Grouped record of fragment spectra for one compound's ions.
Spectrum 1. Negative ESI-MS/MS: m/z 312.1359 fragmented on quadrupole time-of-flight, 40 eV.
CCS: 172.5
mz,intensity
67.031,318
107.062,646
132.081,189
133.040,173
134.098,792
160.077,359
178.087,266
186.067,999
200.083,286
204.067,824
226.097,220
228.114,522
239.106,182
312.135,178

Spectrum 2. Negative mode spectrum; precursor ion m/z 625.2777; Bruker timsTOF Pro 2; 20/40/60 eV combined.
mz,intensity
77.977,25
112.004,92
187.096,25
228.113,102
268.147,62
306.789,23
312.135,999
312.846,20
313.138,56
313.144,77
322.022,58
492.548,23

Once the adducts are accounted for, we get 313.1432 from 312.1359 as [M-H]-, 313.1425 from 625.2777 as [2M-H]-.
Predicted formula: C17H19N3O3. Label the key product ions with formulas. from the [2M-H]- precursor, 312.135 C17H18N3O3-, 268.147 C16H18N3O-, 228.113 C13H14N3O-. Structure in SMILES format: CC(Cc1ccc(NC(=O)c2cnn(C3CC3)c2)cc1)C(=O)O.
